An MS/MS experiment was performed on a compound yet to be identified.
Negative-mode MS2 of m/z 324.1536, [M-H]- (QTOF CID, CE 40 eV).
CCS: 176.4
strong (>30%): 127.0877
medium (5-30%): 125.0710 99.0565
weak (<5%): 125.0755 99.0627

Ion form [M-H]-; neutral M computed as 324.1536 + 1.0073 = 325.1609.
Of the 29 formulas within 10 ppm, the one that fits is C16H21F2N3O2 (+2.1 ppm, RDBE 7).
Key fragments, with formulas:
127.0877 C6H11N2O-, loss of C10H9F2NO
125.0710 C6H9N2O-, loss of C10H11F2NO
99.0565 C4H7N2O-, loss of C12H13F2NO
Verdict: CNC(=O)C1CCCN1C(=O)NCC(C)c1ccc(F)c(F)c1 (formula C16H21F2N3O2).
